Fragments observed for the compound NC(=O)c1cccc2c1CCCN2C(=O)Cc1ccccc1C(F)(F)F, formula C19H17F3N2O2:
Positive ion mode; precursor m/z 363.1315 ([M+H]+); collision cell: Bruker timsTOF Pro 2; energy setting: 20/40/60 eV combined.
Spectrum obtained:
major: 343.1266 [C19H17F2N2O2+] | moderate: 363.1321 [C19H18F3N2O2+] / 247.0871 [C16H11N2O+] / 275.0819 / 260.1060 [C18H14NO+] / 232.0771 / 230.0968 [C17H12N+] / 139.0358 [C8H5F2+] / 204.0819 [C12H11FNO+] / 258.0922 / 286.0864 | minor: 218.0865
Collision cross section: 176.5
